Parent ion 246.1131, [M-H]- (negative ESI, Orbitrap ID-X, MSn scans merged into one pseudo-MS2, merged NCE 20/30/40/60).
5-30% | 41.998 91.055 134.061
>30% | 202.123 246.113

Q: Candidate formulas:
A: C9H18ClN5O (+1.6 ppm), C14H17NO3 (-1.9 ppm), C8H18N5O2P (+2.3 ppm), C9H17F4NO2 (+3.4 ppm), C7H14FN7O2 (+4.4 ppm); 7 CHNOPSFCl formulas within 5 ppm
Q: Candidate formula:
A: C14H17NO3
Q: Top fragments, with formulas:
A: 202.123 C13H16NO-; 134.061 C8H8NO-; 91.055 C7H7-; 41.998 CNO-
Q: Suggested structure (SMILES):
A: Cc1ccc(C(=O)N2CCCC(C(=O)O)C2)cc1
Q: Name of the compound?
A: 1-(4-methylbenzoyl)piperidine-3-carboxylic acid
